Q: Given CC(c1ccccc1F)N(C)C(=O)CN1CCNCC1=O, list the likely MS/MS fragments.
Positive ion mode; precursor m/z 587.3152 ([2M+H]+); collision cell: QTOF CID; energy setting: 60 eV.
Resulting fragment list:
85.076; 0.54 "C4H9N2+"
103.055; 0.06
113.072; 0.46 "C5H9N2O+"
114.070; 0.02
141.066; 1.00 "C6H9N2O2+"
CCS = 240.6
